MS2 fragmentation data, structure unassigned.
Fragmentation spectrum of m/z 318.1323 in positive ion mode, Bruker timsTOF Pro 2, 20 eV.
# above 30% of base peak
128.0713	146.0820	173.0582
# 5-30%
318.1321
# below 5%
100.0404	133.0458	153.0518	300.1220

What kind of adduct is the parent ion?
[M+H]+
What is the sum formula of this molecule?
C15H18F3NO3
Elucidated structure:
CCN(C(=O)C(C)C(=O)O)C(C)c1cccc(C(F)(F)F)c1
